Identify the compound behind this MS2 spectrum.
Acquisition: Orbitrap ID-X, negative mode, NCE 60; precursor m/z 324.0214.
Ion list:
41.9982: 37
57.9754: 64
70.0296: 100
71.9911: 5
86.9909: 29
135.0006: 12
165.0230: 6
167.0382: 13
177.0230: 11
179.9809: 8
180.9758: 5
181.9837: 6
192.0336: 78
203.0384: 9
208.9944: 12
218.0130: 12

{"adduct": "[M-H]-", "formula": "C13H12ClN3O3S", "smiles": "CC(=NNC1=NC(=O)C(CC(=O)O)S1)c1ccc(Cl)cc1"}
